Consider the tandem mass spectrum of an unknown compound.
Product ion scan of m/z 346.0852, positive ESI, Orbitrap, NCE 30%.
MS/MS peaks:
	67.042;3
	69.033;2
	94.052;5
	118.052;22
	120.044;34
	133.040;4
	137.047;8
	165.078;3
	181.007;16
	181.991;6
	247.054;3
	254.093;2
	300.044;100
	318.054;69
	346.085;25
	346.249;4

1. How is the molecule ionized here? [M+H]+
2. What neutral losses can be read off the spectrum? C2H4 (ethylene) to 318.054; C2H6O (ethanol) to 300.044
3. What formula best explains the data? C16H15N3O4S
4. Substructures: ester, aniline nitrogen, sulfonamide, benzene ring, pyridine
5. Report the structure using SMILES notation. CCOC(=O)c1ccc(NS(=O)(=O)c2c[nH]c3ncccc23)cc1
